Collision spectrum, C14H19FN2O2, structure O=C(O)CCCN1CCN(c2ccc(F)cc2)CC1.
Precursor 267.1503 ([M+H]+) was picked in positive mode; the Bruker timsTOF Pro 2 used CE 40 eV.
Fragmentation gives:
Large (over 30%):
87.045 [C4H7O2+],112.077 [C6H10NO+],138.072 [C8H9FN+],178.091 [C10H11FN2+]
Medium (5 to 30%):
69.034 [C4H5O+],84.082 [C5H10N+],122.040 [C7H5FN+],124.056 [C7H7FN+],136.056 [C8H7FN+],150.072 [C9H9FN+],181.113 [C10H14FN2+]
Small (up to 5%):
91.054,109.045 [C7H6F+],110.040 [C6H5FN+],111.048 [C6H6FN+],117.057 [C8H7N+],118.066,149.050 [C8H6FN2+],163.068 [C9H8FN2+],177.082 [C10H10FN2+]
CCS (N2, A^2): 161.8
